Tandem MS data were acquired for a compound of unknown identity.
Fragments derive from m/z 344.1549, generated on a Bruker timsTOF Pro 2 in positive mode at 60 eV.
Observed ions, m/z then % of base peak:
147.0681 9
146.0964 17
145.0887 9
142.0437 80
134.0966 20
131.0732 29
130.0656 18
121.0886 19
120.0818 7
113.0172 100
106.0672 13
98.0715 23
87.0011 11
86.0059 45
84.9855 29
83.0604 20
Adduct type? [M+H]+. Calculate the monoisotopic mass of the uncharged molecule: 343.1467. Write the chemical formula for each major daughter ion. 142.0437 C5H8N3S+, 134.0966 C9H12N+, 131.0732 C9H9N+, 121.0886 C8H11N+, 113.0172 C4H5N2S+, 98.0715 C4H8N3+, 84.9855 C2HN2S+, 83.0604 C4H7N2+. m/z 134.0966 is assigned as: C9H12N+. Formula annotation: C17H21N5OS. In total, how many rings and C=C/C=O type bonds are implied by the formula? 10. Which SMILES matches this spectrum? Cc1cc(N(CCC#N)C(=O)CSc2nnc(CC)[nH]2)ccc1C.
